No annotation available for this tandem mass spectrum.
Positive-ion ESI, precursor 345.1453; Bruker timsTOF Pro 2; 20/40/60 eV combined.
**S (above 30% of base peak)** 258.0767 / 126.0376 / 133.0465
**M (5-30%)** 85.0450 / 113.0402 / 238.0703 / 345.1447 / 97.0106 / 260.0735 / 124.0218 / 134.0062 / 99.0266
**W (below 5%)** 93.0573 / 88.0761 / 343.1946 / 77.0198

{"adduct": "[M+H]+", "neutral_mass": "344.1370", "formula": "C16H22F2N2O2S", "rdbe": "6", "smiles": "CC1(C(F)F)CC1C(=O)NCC(c1cccs1)N1CCOCC1"}
